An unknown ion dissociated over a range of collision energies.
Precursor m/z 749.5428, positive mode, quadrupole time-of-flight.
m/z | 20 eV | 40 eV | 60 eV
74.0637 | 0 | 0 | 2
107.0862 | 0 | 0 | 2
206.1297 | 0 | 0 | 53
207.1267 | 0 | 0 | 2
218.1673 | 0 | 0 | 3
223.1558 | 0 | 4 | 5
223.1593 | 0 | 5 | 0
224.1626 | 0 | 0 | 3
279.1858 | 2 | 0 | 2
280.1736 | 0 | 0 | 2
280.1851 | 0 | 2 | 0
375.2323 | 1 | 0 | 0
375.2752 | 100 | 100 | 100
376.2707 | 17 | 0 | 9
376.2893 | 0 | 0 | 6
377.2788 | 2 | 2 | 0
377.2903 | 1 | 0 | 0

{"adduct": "[2M+H]+", "formula": "C21H34N4O2", "smiles": "Cn1cc(NC(=O)NC2CCOC3(CCCCC3)C2)c(C2CCCCC2)n1", "name": "3-(3-cyclohexyl-1-methyl-1H-pyrazol-4-yl)-1-{1-oxaspiro[5.5]undecan-4-yl}urea"}
